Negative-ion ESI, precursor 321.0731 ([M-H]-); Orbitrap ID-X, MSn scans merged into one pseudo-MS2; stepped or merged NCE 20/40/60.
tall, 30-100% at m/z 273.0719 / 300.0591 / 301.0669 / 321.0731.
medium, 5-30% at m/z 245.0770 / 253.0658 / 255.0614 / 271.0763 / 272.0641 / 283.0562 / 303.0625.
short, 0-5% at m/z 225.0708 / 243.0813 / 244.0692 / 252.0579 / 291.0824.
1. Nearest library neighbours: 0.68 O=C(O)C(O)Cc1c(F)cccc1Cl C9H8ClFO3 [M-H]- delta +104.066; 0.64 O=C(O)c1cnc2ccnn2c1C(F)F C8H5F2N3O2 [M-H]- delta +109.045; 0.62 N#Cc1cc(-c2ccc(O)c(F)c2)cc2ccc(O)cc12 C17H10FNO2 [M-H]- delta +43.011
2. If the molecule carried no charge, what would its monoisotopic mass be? 322.0805
3. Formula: C20H12F2O2
4. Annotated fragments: 303.0625 C20H9F2O-, 301.0669 C20H10FO2-, 273.0719 C19H10FO-
5. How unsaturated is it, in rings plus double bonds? 14
6. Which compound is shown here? (S)-3,3'-Difluoro-[1,1'-binaphthalene]-2,2'-diol
7. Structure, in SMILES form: Oc1c(F)cc2ccccc2c1-c1c(O)c(F)cc2ccccc12
